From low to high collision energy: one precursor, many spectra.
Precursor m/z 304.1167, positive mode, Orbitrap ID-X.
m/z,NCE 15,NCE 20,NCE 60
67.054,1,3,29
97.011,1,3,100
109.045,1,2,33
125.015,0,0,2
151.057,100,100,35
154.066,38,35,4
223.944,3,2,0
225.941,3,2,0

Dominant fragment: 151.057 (C9H11S+) at low energy, 97.011 (C5H5S+) at high energy.
1. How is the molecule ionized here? [M+H]+
2. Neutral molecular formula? C17H18FNOS
3. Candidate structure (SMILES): c1cc(CC(=O)NC2(c3cccs3)CCCC2)ccc1F
